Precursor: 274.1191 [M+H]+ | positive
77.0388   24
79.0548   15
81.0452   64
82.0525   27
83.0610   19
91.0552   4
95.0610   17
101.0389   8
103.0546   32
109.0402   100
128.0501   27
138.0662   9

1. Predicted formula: C14H15N3O3
2. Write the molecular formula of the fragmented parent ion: C14H16N3O3+
3. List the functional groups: carboxylic acid; amide; benzene ring; pyrazole
4. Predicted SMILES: Cn1nccc1C(=O)NCC(C(=O)O)c1ccccc1
5. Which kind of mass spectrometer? Bruker timsTOF Pro 2
6. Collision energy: 60 eV
7. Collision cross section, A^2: 165.2
